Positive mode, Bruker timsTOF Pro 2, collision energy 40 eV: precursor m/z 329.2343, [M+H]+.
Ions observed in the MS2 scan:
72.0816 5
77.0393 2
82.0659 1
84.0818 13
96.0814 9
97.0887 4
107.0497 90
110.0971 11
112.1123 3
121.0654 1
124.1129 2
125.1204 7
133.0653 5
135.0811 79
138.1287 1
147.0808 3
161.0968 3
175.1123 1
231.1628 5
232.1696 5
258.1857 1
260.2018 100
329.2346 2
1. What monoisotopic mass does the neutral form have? 328.2263
2. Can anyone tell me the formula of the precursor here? C19H29N4O+
3. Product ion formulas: 260.2018 C17H26NO+, 135.0811 C9H11O+, 107.0497 C7H7O+
4. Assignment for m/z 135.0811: C9H11O+
5. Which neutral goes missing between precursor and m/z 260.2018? C2H3N3
6. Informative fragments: 107.0497 = hydroxybenzyl; 84.0818 = tetrahydropyridinium (piperidine type)
7. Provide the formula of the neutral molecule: C19H28N4O
8. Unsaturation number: 8
9. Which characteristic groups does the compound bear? tertiary amine, benzene ring, piperidine
10. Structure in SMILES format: CCOc1ccc(CCC2CCN(CCn3cncn3)CC2)cc1
11. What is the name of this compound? 4-[2-(4-ethoxyphenyl)ethyl]-1-[2-(1H-1,2,4-triazol-1-yl)ethyl]piperidine
